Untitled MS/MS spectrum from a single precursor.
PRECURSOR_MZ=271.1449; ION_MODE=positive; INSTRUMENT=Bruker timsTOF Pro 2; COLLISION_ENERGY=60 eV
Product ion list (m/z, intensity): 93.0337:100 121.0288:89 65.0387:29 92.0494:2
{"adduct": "[M+H]+", "neutral_mass": "270.1368", "fragments": "121.0288 C7H5O2+; 93.0337 C6H5O+; 65.0387 C5H5+", "formula": "C16H18N2O2", "smiles": "CC(C)Oc1ccc(C(=O)NCc2ccccn2)cc1"}
